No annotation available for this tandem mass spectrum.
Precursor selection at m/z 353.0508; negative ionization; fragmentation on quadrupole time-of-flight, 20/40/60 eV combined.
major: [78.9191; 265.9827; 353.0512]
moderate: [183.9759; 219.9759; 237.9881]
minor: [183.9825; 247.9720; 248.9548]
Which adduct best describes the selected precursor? [M-H]-. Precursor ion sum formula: C15H18BrN2O3-. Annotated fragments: 265.9827 C11H9BrNO2-, 237.9881 C10H9BrNO-, 78.9191 Br-. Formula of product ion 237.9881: C10H9BrNO-. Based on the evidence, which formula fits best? C15H19BrN2O3. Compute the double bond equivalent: 7. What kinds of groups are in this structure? amide, benzene ring, morpholine, aryl bromide. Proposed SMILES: Cc1cc(Br)ccc1NC(=O)CCC(=O)N1CCOCC1.
